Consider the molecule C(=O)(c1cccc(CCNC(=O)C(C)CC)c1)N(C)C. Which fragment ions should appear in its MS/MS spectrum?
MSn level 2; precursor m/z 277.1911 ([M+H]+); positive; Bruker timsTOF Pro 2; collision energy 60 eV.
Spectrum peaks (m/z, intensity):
72.044:13%[C3H6NO+]  77.039:65%[C6H5+]  79.054:13%[C6H7+]  91.055:18%[C7H7+]  102.047:6%[C8H6+]  103.055:100%[C8H7+]  105.070:19%[C8H9+]  131.050:21%[C9H7O+]
Ion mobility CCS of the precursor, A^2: 163.3
